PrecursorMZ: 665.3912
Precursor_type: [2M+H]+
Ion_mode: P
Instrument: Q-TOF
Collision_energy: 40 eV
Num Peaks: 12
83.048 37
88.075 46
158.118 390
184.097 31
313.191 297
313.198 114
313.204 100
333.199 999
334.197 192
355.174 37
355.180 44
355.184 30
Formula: C16H26F2N2O3
Name: N-[(4,4-difluorocyclohexyl)methyl]-7-methyl-2,6-dioxa-9-azaspiro[4.5]decane-9-carboxamide
Smiles: C1OCCC12CN(C(=O)NCC1CCC(F)(F)CC1)CC(C)O2
